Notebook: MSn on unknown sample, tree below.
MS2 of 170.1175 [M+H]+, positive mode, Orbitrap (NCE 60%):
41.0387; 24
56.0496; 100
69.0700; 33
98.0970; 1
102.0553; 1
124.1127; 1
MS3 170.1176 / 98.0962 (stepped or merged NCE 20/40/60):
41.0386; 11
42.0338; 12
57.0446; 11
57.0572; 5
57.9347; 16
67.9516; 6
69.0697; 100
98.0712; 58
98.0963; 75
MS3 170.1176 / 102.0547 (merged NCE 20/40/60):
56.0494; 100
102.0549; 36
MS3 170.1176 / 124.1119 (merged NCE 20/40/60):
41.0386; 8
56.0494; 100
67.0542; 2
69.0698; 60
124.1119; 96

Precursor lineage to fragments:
C9H16NO2+, minus C3H4O2 gives C6H12N+
C9H16NO2+, minus C5H8 gives C4H8NO2+
C9H16NO2+, minus CH2O2 gives C8H14N+
1. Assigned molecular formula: C9H15NO2
2. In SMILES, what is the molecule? O=C(O)C1CCN1C1CCCC1
